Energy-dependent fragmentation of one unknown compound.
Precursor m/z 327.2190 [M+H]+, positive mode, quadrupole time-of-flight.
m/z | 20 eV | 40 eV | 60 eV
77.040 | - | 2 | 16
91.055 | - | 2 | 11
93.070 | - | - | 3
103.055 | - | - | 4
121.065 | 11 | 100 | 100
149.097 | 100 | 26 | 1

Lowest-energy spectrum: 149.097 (C10H13O+) on top. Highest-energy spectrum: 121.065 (C8H9O+) on top.
formula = C19H26N4O
name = 2-{4-[(4-ethoxy-2-methylphenyl)methyl]piperazin-1-yl}-3-methylpyrazine
smiles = Cc1cc(OCC)ccc1CN1CCN(c2nccnc2C)CC1
